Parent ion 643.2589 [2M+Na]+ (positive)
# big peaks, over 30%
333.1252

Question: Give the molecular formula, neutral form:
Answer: C15H22N2O3S
Question: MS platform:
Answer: Bruker timsTOF Pro 2
Question: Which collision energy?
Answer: 20 eV
Question: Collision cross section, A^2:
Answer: 245.6
